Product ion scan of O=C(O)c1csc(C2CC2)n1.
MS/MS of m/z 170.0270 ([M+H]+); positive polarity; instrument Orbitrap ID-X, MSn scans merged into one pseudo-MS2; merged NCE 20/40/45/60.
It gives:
major, over 30% at m/z 170.0271 97.0105.
moderate, 5 to 30% at m/z 124.0214 80.0492 56.9792 53.0385 44.9793.
minor, up to 5% at m/z 142.0320 122.0058 84.9740.
